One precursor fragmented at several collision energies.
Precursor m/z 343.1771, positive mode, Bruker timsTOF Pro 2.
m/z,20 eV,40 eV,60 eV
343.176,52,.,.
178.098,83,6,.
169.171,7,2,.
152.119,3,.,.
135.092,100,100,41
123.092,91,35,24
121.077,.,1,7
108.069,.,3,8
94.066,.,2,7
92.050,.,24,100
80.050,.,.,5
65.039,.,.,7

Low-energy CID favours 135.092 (C8H11N2+), whereas high-energy CID favours 92.050 (C6H6N+).
adduct: [M+H]+
formula: C18H22N4O3
name: 1-[(2,3-dihydro-1,4-benzodioxin-2-yl)methyl]-3-{[2-(dimethylamino)pyridin-3-yl]methyl}urea
smiles: c12ccccc1OCC(CNC(=O)NCc1cccnc1N(C)C)O2
